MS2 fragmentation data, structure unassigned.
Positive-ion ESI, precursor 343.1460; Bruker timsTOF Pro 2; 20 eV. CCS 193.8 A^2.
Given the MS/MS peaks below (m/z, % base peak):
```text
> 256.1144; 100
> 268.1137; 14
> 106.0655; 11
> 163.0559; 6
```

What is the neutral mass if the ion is [M+H]+? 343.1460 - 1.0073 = 342.1387 Da.
Taking C19H19FN2O3 from the 66 candidates at 10 ppm (+2.2 ppm error, RDBE 11).
Breaking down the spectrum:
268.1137 C17H15FNO+, loss of C2H5NO2
256.1144 C16H15FNO+, loss of C3H5NO2
163.0559 C10H8FO+, loss of C9H12N2O2
106.0655 C7H8N+, loss of C12H12FNO3
Interpreted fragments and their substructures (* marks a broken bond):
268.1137 *Cc1ccc(NC(=O)C2CC2c2cccc(F)c2)cc1
256.1144 *c1ccc(NC(=O)C2CC2c2cccc(F)c2)cc1
163.0559 *C(=O)C1CC1c1cccc(F)c1
Confirmed: COC(=O)NCc1ccc(NC(=O)C2CC2c2cccc(F)c2)cc1 (C19H19FN2O3).
